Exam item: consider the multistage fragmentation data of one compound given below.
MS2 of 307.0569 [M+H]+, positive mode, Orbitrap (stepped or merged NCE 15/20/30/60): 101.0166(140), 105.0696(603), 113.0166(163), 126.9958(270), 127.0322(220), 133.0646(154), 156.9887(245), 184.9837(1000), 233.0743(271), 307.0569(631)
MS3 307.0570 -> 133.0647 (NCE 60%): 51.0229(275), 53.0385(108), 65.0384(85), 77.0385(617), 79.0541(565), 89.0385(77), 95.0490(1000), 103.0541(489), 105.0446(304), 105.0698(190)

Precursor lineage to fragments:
C14H15N2O2S2+ -(C5H6N2OS2)-> C9H9O+
{"formula": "C14H14N2O2S2", "smiles": "c1(C2SCC(=O)N2c2nccs2)ccccc1OCC"}
